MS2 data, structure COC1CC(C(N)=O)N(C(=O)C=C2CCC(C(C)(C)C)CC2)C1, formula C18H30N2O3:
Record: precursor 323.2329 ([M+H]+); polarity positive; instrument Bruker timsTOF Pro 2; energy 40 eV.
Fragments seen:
ABUNDANT	95.0856,179.1435
LESS ABUNDANT	81.0699,93.0700,100.0759,109.1015,135.1173
LOW ABUNDANCE	68.0495,105.0699,107.0858,109.0646,119.0855,121.1016,151.1485,161.1325
